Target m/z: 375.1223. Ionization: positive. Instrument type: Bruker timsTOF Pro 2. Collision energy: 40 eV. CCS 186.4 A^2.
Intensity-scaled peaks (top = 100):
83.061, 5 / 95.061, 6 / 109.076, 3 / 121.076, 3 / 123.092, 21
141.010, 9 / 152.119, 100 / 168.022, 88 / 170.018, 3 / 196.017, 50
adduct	[M+H]+
neutral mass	374.1146
candidate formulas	C18H19ClN4O3 (+1.2 ppm), C9H20F5N4O4P (+2.1 ppm), C14H27ClO7S (-4.2 ppm), C13H16F6N4O2 (-7.3 ppm); 129 CHNOPSFCl formulas within 10 ppm
formula	C18H19ClN4O3
fragments	196.017 C9H7ClNO2+; 168.022 C8H7ClNO+; 152.119 C8H14N3+; 141.010 C7H6ClO+; 123.092 C7H11N2+
smiles	O=C1COc2ccc(Cl)cc2N1CC(=O)N1CCC(c2nccn2C)C1
